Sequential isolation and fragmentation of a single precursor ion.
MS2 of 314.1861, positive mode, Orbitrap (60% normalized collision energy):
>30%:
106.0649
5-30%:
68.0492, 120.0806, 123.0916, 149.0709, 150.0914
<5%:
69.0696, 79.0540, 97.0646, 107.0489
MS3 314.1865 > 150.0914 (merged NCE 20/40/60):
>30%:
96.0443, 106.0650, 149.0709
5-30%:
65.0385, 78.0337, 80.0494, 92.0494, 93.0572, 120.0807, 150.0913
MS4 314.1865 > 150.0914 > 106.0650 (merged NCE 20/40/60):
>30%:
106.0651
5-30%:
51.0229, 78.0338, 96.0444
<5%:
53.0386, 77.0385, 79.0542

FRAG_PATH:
C18H24N3O2+ -(C9H12N2O)-> C9H12NO+ -(C2H4O)-> C7H8N+
Adduct: [M+H]+
Formula: C18H23N3O2
Name: EiM08-39196
Smiles: O=C(CC1(n2cccc2)CCOCC1)NCCc1ccccn1
